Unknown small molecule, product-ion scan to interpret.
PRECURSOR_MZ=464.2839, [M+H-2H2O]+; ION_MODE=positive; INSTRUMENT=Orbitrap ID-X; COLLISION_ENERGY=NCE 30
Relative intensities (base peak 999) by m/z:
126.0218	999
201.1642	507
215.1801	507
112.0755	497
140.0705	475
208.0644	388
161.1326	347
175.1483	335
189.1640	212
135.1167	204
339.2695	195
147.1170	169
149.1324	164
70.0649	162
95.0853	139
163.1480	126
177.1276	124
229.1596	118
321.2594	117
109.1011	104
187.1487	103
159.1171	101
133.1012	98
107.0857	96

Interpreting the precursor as [M+H-2H2O]+ gives M = 464.2839 + 35.0139, i.e. 499.2978 Da.
Accurate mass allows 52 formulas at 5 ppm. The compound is C26H45NO6S (+2.0 ppm, 5 rings plus double bonds).
Product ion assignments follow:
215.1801 C16H23+, loss of C10H19NO4S
208.0644 C7H14NO4S+, loss of C19H28
201.1642 C15H21+, loss of C11H21NO4S
175.1483 C13H19+, loss of C13H23NO4S
161.1326 C12H17+, loss of C14H25NO4S
126.0218 C2H8NO3S+, loss of C24H34O
112.0755 C6H10NO+, loss of C20H32O3S
Possible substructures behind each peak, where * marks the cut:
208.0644 *C(C)CCC(=O)NCCS(=O)(=O)O
126.0218 *NCCS(=O)(=O)O
112.0755 *CNC(=O)CCC(*)C
Identified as CC(CCC(=O)NCCS(=O)(=O)O)C1CCC2C3C(O)CC4CC(O)CCC4(C)C3CCC12C (molecular formula C26H45NO6S).
Which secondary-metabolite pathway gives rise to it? Terpenoids / Steroids
Reported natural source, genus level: Homo
